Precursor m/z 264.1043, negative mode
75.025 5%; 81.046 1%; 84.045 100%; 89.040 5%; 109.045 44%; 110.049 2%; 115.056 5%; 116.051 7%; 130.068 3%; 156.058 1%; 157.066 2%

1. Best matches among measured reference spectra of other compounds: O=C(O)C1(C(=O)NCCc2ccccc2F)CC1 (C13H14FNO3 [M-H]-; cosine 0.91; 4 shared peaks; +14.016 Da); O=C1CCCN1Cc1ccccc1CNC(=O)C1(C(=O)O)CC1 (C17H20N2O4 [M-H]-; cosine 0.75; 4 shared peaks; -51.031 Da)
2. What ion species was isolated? [M-H]-
3. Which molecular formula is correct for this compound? C14H16FNO3
4. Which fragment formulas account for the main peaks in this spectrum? 116.051 C8H6N-, 109.045 C7H6F-, 89.040 C7H5-, 84.045 C4H6NO-, 75.025 C6H3-
5. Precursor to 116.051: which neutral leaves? C6H9FO3
6. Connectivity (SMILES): CC(Cc1ccccc1F)NC(=O)C1(C(=O)O)CC1
7. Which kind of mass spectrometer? Bruker timsTOF Pro 2
8. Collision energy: 60 eV
9. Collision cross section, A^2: 162.8
